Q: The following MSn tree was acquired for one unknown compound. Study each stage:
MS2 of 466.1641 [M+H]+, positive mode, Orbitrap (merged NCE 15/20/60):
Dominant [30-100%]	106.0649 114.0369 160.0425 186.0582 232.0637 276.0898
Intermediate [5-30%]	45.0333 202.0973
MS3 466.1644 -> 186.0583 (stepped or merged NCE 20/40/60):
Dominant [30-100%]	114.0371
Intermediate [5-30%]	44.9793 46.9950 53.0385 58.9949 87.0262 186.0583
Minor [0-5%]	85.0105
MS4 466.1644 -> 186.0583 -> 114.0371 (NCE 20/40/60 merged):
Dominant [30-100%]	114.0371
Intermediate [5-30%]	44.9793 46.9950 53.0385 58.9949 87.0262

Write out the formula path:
C21H28N3O7S+ -(C13H16N2O5)-> C8H12NO2S+ -(C3H4O2)-> C5H8NS+
Formula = C21H27N3O7S
Class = Lactams / Beta lactams
Smiles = CCOC(=O)OC(C)OC(=O)C1N2C(=O)C(NC(=O)C(N)c3ccccc3)C2SC1(C)C
Name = bacampicillin
